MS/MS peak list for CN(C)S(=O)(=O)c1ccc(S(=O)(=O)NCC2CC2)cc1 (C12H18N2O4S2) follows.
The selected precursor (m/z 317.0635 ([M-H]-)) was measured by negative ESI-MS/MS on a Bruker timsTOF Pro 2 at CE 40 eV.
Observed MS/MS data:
#m/e|I|Annotation
64.971|5|HO2S-
104.051|6|
120.046|29|
132.011|5|C4H6NO2S-
139.994|8|C6H4O2S-
144.082|9|
145.090|85|
160.076|7|
161.084|100|
168.012|25|C7H6NO2S-
208.044|8|C10H10NO2S-
209.051|95|C10H11NO2S-
253.102|3|
Collision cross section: 172.5
